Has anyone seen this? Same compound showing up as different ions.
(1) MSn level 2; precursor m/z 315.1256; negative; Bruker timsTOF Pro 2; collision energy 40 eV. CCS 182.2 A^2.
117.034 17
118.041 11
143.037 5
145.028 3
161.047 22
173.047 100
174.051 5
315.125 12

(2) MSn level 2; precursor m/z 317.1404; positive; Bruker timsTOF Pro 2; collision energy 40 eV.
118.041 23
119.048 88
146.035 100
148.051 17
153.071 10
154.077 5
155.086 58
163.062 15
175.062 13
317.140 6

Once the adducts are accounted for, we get 316.1329 from 315.1256 as [M-H]-, 316.1331 from 317.1404 as [M+H]+.
Q: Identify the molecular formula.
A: C19H16N4O
Q: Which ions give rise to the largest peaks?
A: from the [M+H]+ precursor, 163.062 C7H7N4O+; 155.086 C12H11+; 148.051 C7H6N3O+; 146.035 C7H4N3O+; 118.041 C6H4N3+
Q: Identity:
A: N-[2-(naphthalen-1-yl)ethyl]-3H-imidazo[4,5-b]pyridine-6-carboxamide
Q: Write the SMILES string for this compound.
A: O=C(NCCc1cccc2ccccc12)c1cnc2[nH]cnc2c1
